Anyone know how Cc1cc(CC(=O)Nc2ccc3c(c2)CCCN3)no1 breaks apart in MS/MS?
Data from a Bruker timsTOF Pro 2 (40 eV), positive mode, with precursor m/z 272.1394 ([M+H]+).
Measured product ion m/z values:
| mz | I(rel) | assignment |
| ----- | ----- | ----- |
| 96.044 | 10 | C5H6NO+ |
| 117.057 | 5 | C8H7N+ |
| 121.076 | 22 | C7H9N2+ |
| 131.072 | 6 | C9H9N+ |
| 132.081 | 18 | C9H10N+ |
| 133.076 | 6 | C8H9N2+ |
| 147.054 | 7 | C8H7N2O+ |
| 147.093 | 31 | C9H11N2+ |
| 148.100 | 100 | C9H12N2+ |
| 149.107 | 16 | C9H13N2+ |
| 161.072 | 10 | C9H9N2O+ |
| 184.088 | 3 | C11H10N3+ |
